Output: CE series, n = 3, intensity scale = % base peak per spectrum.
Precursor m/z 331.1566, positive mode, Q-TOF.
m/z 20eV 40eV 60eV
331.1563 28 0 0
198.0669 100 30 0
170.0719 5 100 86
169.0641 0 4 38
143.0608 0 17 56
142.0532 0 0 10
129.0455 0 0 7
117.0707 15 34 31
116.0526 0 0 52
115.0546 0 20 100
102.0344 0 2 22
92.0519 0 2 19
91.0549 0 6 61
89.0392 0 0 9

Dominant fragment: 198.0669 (C11H8N3O+) at low energy, 115.0546 (C9H7+) at high energy.
Adduct: [M+H]+
Fragments: 198.0669 C11H8N3O+; 170.0719 C10H8N3+; 143.0608 C9H7N2+; 117.0707 C9H9+; 115.0546 C9H7+; 102.0344 C7H4N+; 92.0519 C6H6N+; 91.0549 C7H7+
Formula: C20H18N4O
Smiles: C1(CNC(=O)c2cccc(Nc3cnccn3)c2)Cc2ccccc21
